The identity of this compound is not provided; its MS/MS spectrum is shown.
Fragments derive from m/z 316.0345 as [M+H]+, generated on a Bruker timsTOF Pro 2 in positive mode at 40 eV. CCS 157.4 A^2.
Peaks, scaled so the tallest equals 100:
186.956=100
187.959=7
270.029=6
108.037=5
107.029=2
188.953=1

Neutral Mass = 315.0270
Precursor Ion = C13H16BrFNO2+
Fragments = 270.029 C12H14BrFN+; 186.956 C7H5BrF+; 108.037 C7H5F+
Neutral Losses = CH2O2 (formic acid (or H2O + CO)) to 270.029
Formula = C13H15BrFNO2
Rdbe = 6
Groups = carboxylic acid, tertiary amine, benzene ring, piperidine, aryl fluoride, aryl bromide
Smiles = O=C(O)C1CCCN(Cc2cc(F)ccc2Br)C1
